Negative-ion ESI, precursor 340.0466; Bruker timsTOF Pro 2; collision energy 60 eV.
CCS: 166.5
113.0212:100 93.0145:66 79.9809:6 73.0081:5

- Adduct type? [M-H]-
- Which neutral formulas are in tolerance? C15H13F2NO4S (+1.6 ppm), C11H13ClN7O2P (-5.3 ppm), C9H13ClF5N3O3 (-7.9 ppm), C17H12ClN3O3 (-8.3 ppm); 99 CHNOPSFCl formulas within 10 ppm
- Anyone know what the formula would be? C15H13F2NO4S
- Interpreted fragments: 113.0212 C6H3F2-; 93.0145 C6H2F-; 79.9809 H2NO2S-; 73.0081 C6H-
- Give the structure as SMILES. c1c(C(=O)O)cccc1S(=O)(=O)NC(C)c1cc(F)ccc1F
